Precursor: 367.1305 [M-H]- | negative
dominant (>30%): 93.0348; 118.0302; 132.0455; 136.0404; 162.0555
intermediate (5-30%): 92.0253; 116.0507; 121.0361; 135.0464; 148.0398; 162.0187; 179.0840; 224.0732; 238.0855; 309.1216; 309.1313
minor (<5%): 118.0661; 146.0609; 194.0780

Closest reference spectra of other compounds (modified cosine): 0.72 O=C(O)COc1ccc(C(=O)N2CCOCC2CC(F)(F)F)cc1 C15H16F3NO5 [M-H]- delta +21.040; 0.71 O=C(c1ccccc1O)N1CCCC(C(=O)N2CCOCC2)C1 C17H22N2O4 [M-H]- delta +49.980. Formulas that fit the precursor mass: C20H20N2O5 (+1.5 ppm), C15H29ClN2O2S2 (+5.1 ppm), C24H20N2S (+8.3 ppm); 104 CHNOPSFCl formulas within 10 ppm. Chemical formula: C20H20N2O5. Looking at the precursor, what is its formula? C20H19N2O5-. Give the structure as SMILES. O=C(O)COc1cccc(C(=O)N2CCNC(=O)CC2c2ccccc2)c1. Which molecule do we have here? 2-[3-(5-oxo-7-phenyl-1,4-diazepane-1-carbonyl)phenoxy]acetic acid. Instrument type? Bruker timsTOF Pro 2. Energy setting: 60 eV. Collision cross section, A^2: 184.6.
